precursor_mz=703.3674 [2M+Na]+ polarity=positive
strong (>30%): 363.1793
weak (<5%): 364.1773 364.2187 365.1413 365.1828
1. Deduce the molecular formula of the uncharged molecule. C19H24N4O2
2. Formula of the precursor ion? C38H48N8NaO4+
3. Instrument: Bruker timsTOF Pro 2
4. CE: 40 eV
5. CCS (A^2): 254.4
